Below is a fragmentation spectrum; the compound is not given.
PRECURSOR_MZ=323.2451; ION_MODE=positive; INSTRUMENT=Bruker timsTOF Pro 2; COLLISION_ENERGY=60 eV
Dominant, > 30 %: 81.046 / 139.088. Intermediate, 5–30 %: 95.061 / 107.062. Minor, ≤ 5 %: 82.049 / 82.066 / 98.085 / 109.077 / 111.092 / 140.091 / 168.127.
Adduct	[M+H]+
Neutral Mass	322.2369
Precursor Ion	C17H31N4O2+
Fragments	139.088 C7H11N2O+; 107.062 C6H7N2+; 95.061 C5H7N2+; 81.046 C4H5N2+
Formula	C17H30N4O2
Rdbe	5
Groups	methoxy; tertiary amine; piperazine; pyrazole
Smiles	C1CN(C2CCOCC2)CC(C)N1Cc1cnn(CCOC)c1
